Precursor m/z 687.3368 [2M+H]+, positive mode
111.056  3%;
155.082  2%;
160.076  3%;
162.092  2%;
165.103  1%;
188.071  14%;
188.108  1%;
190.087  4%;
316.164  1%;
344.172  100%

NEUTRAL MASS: 343.1644
FORMULA: C17H21N5O3
SMILES: COc1ccc(-n2nnc(C(=O)N3CCOC4CNCC43)c2C)cc1
INSTRUMENT: Bruker timsTOF Pro 2
COLLISION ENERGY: stepped 20/40/60 eV
CCS: 264.0
